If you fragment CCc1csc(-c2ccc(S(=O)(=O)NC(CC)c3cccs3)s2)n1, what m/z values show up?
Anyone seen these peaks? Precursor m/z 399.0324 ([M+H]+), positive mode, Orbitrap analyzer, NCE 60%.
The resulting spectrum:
strong (>30%): 195.017 194.009
medium (5-30%): 274.998 210.004 196.025 182.009 160.022 151.045 97.011 85.011
weak (<5%): 179.994 178.986
